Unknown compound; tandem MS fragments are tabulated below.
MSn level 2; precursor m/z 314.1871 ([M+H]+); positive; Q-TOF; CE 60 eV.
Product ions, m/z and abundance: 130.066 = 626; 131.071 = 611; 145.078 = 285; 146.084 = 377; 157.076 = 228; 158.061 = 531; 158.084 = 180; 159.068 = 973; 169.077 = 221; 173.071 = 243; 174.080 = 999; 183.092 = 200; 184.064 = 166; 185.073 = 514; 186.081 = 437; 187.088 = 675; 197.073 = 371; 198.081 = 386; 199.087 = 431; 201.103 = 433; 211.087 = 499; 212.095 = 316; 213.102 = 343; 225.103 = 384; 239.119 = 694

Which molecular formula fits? C18H23N3O2
What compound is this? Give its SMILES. COc1cccc2c(N3CCCC(CC(N)=O)C3)c(C)cnc12
